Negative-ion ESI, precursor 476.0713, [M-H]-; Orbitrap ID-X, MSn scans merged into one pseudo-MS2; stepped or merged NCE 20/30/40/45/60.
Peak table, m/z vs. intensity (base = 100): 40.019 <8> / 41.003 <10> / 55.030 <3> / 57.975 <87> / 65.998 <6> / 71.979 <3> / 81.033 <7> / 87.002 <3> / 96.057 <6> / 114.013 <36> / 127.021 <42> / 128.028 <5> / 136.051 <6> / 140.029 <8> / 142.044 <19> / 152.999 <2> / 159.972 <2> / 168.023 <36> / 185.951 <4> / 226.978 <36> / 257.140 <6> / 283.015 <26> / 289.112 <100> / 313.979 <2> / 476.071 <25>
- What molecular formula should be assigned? C21H21Cl2N5O2S
- Which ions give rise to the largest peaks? 289.112 C14H17N4OS-; 127.021 C4H5N3S-; 57.975 CNS-
- Calculate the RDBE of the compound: 13
- Top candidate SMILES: CC(NC(=O)CSc1nnc(CC(=O)Nc2ccc(Cl)c(Cl)c2)n1C)c1ccccc1
